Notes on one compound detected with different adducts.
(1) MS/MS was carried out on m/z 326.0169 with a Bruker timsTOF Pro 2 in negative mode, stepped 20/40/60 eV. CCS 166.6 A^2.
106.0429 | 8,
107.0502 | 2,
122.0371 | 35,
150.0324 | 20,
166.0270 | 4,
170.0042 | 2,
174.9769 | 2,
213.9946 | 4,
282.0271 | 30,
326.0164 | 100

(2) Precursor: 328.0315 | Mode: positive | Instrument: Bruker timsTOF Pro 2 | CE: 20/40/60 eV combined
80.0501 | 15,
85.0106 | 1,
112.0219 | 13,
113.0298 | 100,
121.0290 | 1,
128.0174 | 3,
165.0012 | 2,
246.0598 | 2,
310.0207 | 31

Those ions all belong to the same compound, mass 327.0242 from 326.0169 as [M-H]-, 327.0242 from 328.0315 as [M+H]+.
Question: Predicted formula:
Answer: C13H13NO5S2
Question: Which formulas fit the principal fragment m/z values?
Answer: from the [M-H]- precursor, 282.0271 C12H12NO3S2-; 150.0324 C8H6O3-; 122.0371 C7H6O2-; 106.0429 C7H6O-
Question: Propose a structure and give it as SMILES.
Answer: Cc1cc(C(=O)O)c(O)c(S(=O)(=O)Nc2cscc2C)c1
